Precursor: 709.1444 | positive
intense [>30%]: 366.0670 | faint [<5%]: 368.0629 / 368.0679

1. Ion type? [2M+Na]+
2. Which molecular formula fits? C20H13N3OS
3. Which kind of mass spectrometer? Bruker timsTOF Pro 2
4. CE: 20 eV
5. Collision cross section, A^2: 241.3
